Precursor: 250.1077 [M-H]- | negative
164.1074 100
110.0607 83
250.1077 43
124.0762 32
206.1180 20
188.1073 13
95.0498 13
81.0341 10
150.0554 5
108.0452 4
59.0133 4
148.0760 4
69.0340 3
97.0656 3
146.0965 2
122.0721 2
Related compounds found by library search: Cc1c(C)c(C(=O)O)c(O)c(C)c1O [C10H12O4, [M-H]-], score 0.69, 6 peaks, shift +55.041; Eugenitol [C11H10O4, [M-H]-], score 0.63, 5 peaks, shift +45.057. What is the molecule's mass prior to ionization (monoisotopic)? 251.1158. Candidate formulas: C8H18ClN5O2 (+0.3 ppm), C11H19F2NOS (-2.3 ppm), C13H17NO4 (-3.1 ppm); 5 CHNOPSFCl formulas within 5 ppm. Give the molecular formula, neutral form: C13H17NO4. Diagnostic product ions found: 59.0133 = acetate or sugar cross-ring ion. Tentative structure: Cc1cc(C)c(C(=O)N2CCCCC2C(=O)O)o1. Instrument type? Orbitrap ID-X. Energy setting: NCE 30%.
